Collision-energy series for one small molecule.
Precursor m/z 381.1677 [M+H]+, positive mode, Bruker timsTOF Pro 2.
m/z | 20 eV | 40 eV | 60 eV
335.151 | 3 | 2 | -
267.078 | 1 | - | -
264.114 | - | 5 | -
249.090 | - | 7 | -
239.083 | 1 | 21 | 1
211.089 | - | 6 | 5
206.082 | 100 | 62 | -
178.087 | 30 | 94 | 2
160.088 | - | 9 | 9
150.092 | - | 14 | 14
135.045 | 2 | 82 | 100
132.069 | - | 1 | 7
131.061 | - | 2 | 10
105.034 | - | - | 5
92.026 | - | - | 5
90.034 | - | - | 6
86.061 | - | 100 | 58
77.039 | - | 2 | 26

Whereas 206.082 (C11H12NO3+) is the most intense fragment under gentle conditions, 135.045 (C8H7O2+) prevails under harsh ones.
1. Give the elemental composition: C19H20N6O3
2. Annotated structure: Cc1nnnn1-c1cccc(NC(=O)c2ccccc2OCC(=O)N(C)C)c1
